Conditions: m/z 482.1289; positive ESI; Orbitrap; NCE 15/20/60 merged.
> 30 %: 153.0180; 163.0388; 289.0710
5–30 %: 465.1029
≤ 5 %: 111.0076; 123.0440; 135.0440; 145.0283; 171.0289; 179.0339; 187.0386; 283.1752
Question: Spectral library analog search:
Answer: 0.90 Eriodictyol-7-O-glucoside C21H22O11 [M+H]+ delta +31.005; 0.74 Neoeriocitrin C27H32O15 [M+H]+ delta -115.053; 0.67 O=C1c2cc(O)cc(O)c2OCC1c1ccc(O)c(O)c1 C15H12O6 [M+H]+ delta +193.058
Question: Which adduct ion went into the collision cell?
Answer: [M+NH4]+
Question: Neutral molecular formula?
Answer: C21H20O12
Question: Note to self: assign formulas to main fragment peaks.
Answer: 465.1029 C21H21O12+, 289.0710 C15H13O6+, 163.0388 C9H7O3+, 153.0180 C7H5O4+, 145.0283 C9H5O2+
Question: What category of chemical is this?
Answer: Flavonoid glycosides
Question: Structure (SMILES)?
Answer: O=C1CC(c2ccc(O)c(O)c2)Oc2cc(OC3OC(C(=O)O)C(O)C(O)C3O)cc(O)c21
Question: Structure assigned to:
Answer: Eriodictyol 7-O-glucuronide
Question: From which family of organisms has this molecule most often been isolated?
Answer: Asteraceae
